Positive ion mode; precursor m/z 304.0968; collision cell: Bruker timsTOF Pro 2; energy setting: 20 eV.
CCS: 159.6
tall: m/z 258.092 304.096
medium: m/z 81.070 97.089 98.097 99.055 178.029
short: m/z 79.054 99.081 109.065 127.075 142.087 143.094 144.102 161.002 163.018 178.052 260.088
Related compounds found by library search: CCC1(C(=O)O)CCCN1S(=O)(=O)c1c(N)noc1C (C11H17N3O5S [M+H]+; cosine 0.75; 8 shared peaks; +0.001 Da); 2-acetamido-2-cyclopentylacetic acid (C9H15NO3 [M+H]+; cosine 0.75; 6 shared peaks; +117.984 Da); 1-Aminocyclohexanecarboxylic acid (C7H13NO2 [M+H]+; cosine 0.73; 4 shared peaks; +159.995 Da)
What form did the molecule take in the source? [M+H]+
Neutral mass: 303.0889
Elemental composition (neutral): C11H17N3O5S
Precursor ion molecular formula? C11H18N3O5S+
Fragment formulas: 258.092 C10H16N3O3S+, 178.029 C4H8N3O3S+, 99.055 C4H7N2O+, 98.097 C6H12N+, 97.089 C6H11N+, 81.070 C6H9+
Rings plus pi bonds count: 5
Canonical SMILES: O=S(=O)(c1c(N)noc1C)N1C(C(=O)O)CCC1(C)C
